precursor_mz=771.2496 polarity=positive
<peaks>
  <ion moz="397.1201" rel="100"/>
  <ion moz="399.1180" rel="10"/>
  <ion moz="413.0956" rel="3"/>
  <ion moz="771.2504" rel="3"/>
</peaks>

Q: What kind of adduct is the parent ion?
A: [2M+Na]+
Q: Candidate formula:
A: C19H22N2O4S
Q: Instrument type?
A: Bruker timsTOF Pro 2
Q: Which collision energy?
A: 20 eV
Q: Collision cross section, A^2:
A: 269.0
